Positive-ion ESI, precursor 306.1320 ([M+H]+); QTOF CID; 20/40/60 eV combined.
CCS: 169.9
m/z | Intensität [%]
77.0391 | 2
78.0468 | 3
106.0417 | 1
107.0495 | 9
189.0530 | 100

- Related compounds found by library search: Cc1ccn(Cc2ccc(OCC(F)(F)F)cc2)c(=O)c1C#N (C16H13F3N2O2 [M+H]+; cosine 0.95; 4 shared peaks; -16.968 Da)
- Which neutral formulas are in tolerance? C9H22ClF2N5S (-1.7 ppm), C14H18F3NO3 (+2.8 ppm), C7H15F4N7O2 (+7.8 ppm), C17H23NS2 (-8.1 ppm); 33 CHNOPSFCl formulas within 10 ppm
- Deduce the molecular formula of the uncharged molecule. C14H18F3NO3
- Assigned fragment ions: 189.0530 C9H8F3O+; 107.0495 C7H7O+; 78.0468 C6H6+
- Anything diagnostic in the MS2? 107.0495 = hydroxybenzyl
- DBE: 5
- Propose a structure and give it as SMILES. CN(Cc1ccc(OCC(F)(F)F)cc1)C1COCC1O
